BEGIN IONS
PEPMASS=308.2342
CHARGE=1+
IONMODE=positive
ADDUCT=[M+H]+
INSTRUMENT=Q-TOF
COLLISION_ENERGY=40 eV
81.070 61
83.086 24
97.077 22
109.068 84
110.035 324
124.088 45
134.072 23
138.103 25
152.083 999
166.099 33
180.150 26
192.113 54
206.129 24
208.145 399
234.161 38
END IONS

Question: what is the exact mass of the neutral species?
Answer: 307.2260
Question: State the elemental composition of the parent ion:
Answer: C17H30N3O2+
Question: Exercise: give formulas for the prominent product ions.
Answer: 208.145 C11H18N3O+; 192.113 C10H14N3O+; 152.083 C7H10N3O+; 124.088 C6H10N3+; 81.070 C6H9+
Question: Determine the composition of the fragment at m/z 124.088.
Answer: C6H10N3+
Question: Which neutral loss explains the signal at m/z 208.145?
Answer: C6H12O
Question: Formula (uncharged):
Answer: C17H29N3O2
Question: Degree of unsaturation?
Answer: 5
Question: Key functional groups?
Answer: amide, alcohol, pyrazole
Question: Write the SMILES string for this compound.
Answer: CC(C)Cn1ncc(NC(=O)C(C)(O)C2CCC2)c1C(C)C
